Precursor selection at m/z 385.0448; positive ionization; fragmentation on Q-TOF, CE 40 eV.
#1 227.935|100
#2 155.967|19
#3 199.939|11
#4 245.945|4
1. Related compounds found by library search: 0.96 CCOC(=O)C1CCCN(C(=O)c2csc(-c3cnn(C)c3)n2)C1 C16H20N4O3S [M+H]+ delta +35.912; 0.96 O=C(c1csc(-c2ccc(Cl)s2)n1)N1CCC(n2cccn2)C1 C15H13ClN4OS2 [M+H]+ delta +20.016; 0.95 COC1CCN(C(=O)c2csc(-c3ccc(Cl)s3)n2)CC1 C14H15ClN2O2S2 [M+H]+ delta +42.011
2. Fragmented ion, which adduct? [M+H]+
3. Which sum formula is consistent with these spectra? C16H17ClN2O3S2
4. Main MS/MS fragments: 227.935 C8H3ClNOS2+, 199.939 C7H3ClNS2+
5. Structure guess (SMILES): O=C(O)CCC1CCCN(C(=O)c2csc(-c3ccc(Cl)s3)n2)C1
